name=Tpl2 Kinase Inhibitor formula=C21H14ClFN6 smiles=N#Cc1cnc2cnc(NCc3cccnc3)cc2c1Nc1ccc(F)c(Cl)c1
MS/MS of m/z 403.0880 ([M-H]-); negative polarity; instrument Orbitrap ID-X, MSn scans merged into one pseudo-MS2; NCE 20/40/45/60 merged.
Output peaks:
**strong [30-100%]** 310.0287 [C15H6ClFN5-] / 403.0860 [C21H13ClFN6-]
**medium [5-30%]** 248.0494 / 274.0524 [C15H5FN5-] / 283.0180 [C14H5ClFN4-] / 311.0366
**weak [0-5%]** 275.0601 / 282.0102
